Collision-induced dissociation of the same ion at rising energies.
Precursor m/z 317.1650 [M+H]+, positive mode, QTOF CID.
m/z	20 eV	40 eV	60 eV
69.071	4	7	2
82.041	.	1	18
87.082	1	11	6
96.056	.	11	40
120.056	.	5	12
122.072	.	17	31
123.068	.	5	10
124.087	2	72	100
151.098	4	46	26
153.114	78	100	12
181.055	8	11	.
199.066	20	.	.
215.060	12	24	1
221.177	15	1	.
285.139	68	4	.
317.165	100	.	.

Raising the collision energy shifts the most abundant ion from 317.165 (C13H25N4O3S+) to 124.087 (C6H10N3+).
{"formula": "C13H24N4O3S", "smiles": "COC(CS(=O)(=O)N1CCCC(c2nnc[nH]2)C1)C(C)C"}
